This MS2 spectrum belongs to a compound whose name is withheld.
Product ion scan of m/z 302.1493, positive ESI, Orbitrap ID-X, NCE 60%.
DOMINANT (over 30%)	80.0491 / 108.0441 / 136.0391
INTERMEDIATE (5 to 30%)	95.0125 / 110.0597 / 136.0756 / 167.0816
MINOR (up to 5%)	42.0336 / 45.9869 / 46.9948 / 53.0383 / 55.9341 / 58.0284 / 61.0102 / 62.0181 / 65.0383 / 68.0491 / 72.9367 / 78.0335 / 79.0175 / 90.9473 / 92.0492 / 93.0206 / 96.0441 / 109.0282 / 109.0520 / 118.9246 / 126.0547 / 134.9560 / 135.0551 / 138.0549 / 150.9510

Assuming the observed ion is [M+H]+, M is 302.1493 - 1.0073 = 301.1420 Da.
With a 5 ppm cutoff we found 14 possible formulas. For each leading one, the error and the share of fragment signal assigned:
C10H20N7O2P +1.4 ppm, 95%
C16H19N3O3 -2.1 ppm, 95%
C9H16FN9O2 +3.1 ppm, 95%
Tied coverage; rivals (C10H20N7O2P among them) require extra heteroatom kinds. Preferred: C16H19N3O3, -2.1 ppm, RDBE 9.
Here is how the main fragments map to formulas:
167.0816 C8H11N2O2+, loss of C8H9NO
136.0391 C7H6NO2+, loss of C9H14N2O
110.0597 C6H8NO+, loss of C10H12N2O2
108.0441 C6H6NO+, loss of C10H14N2O2
80.0491 C5H6N+, loss of C11H14N2O3
Answer: N-[(2-ETHOXYPYRIDIN-3-YL)METHYL]-6-METHOXY-N-METHYLPYRIDINE-3-CARBOXAMIDE; C16H19N3O3; CCOc1ncccc1CN(C)C(=O)c1ccc(OC)nc1
